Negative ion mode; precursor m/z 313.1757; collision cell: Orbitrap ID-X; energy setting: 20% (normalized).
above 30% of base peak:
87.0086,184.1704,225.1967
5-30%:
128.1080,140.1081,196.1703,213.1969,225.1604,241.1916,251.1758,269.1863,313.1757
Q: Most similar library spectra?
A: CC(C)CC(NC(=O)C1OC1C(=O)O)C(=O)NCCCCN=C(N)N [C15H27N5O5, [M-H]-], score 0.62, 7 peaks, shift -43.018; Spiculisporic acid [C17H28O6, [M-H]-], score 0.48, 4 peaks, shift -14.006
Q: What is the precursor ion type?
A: [M-H]-
Q: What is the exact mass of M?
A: 314.1842
Q: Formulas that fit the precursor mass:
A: C15H26N2O5 (-3.8 ppm), C13H25F3N2O3 (+4.0 ppm), C19H26N2S (+4.2 ppm); 12 CHNOPSFCl formulas within 5 ppm
Q: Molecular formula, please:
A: C15H26N2O5
Q: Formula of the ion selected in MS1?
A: C15H25N2O5-
Q: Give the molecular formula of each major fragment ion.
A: 241.1916 C13H25N2O2-, 225.1967 C13H25N2O-, 184.1704 C11H22NO-, 128.1080 C7H14NO-, 87.0086 C3H3O3-
Q: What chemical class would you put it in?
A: Organic acids and derivatives > Carboxylic acids and derivatives > Amino acids, peptides, and analogues
Q: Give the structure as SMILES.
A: CC(C)CCNC(=O)C(CC(C)C)NC(=O)C1OC1C(=O)O
Q: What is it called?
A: e-64c
